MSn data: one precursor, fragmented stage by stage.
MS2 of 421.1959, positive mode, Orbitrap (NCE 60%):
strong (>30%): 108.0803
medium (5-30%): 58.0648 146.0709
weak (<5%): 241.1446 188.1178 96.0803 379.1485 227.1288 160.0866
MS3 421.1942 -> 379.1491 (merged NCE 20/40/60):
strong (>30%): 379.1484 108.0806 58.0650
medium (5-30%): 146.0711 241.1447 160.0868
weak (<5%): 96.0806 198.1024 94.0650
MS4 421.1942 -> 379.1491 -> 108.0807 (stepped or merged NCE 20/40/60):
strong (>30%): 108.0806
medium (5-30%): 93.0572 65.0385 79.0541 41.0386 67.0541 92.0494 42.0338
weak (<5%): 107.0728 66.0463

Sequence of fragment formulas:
C20H24F3N6O+ -(C3H6)-> C17H18F3N6O+ -(C10H8F3N5O)-> C7H10N+
ADDUCT	[M+H]+
FORMULA	C20H23F3N6O
SMILES	CC(C)n1c(N2CC3CN(Cc4nnc(C(F)(F)F)o4)CC3C2)nc2ccccc21
